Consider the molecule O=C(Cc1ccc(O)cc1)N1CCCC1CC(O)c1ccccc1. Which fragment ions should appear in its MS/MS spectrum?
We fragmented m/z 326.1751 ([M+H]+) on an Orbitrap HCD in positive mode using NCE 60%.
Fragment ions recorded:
70.0648:999[C4H8N+] 91.0538:59[C7H7+] 107.0488:128[C7H7O+] 115.0539:23[C9H7+] 129.0695:24[C10H9+]
